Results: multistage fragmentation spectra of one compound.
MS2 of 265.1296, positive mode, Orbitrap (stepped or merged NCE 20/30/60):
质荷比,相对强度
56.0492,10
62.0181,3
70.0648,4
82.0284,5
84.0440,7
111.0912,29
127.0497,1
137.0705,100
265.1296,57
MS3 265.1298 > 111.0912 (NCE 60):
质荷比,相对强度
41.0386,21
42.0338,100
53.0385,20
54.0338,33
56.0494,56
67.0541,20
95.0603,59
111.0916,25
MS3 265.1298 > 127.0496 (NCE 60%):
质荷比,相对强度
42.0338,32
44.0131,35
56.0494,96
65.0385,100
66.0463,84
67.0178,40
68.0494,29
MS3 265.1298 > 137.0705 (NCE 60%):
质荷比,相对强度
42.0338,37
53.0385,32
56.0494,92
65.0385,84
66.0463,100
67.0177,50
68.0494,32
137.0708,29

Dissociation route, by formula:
C12H17N4O3+ -(C6H6N2O3)-> C6H11N2+
C12H17N4O3+ -(C7H10N2O)-> C5H7N2O2+
C12H17N4O3+ -(C5H8N2O2)-> C7H9N2O+
Which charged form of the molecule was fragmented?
[M+H]+
Based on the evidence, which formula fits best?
C12H16N4O3
Identify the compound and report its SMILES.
Cc1nn(C)c(C)c1C(=O)NC1CCC(=O)NC1=O
